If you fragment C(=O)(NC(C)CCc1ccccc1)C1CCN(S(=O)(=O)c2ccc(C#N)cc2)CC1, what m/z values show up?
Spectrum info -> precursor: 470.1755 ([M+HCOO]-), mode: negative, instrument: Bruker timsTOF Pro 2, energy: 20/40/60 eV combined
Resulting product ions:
strong (>30%): 424.1696 [C23H26N3O3S-]
medium (5-30%): 102.0345 [C7H4N-] 118.0302 165.9966 [C7H4NO2S-] 360.2074 470.1742
weak (<5%): 190.1235 [C12H16NO-] 230.1545 [C15H20NO-] 249.0697 [C12H13N2O2S-]
